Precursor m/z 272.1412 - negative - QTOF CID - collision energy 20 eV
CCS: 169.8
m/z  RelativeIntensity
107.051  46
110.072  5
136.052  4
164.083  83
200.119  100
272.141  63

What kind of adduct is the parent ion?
[M-H]-
Mass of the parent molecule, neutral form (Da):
273.1477
Which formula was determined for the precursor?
C15H18N3O2-
For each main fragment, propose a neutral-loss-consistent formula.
200.119 C12H14N3-; 164.083 C8H10N3O-; 136.052 C6H6N3O-; 110.072 C5H8N3-; 107.051 C7H7O-
The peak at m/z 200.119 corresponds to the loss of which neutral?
C3H4O2
Which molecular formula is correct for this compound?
C15H19N3O2
Q: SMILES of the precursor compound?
CCc1c[nH]nc1NC(=O)C(C)Oc1ccc(C)cc1
